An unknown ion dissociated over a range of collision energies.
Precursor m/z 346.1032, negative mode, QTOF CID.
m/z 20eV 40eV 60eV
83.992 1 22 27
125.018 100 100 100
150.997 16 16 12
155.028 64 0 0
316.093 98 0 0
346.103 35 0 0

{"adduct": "[M-H]-", "formula": "C17H18FN3O2S", "smiles": "c1c(F)cccc1C1(CNC(=O)Nc2nc3c(s2)COCC3)CC1"}
